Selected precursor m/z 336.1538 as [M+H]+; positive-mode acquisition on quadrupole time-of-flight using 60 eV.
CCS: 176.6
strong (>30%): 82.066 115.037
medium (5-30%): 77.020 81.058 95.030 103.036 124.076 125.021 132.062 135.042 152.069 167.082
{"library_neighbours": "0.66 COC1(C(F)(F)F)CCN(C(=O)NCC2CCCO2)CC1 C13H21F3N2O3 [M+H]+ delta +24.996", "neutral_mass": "335.1457", "formula": "C14H20F3N3O3", "precursor_ion": "C14H21F3N3O3+", "smiles": "O=C(NC(C)c1c(C)noc1C)N1CCC(O)(C(F)(F)F)CC1"}
